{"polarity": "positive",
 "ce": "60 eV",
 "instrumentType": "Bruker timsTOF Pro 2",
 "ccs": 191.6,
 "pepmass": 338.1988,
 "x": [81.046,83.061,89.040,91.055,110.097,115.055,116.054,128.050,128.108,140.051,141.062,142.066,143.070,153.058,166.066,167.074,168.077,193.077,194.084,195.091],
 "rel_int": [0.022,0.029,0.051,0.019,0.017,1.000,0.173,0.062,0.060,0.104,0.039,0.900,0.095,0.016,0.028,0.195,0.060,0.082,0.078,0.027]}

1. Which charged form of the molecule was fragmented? [M+H]+
2. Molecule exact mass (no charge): 337.1903
3. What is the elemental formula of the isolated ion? C19H24N5O+
4. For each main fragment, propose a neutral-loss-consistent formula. 142.066 C10H8N+, 140.051 C10H6N+, 128.108 C7H14NO+, 128.050 C9H6N+
5. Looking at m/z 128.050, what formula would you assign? C9H6N+
6. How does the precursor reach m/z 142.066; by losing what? C9H16N4O
7. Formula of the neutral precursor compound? C19H23N5O
8. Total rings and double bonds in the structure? 11
9. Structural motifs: tertiary amine; benzene ring; pyridine; morpholine
10. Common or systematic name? 3-[(4-{[(2R,6S)-2,6-dimethylmorpholin-4-yl]methyl}-1H-1,2,3-triazol-1-yl)methyl]quinoline
11. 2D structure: CC1CN(Cc2cn(Cc3cnc4ccccc4c3)nn2)CC(C)O1
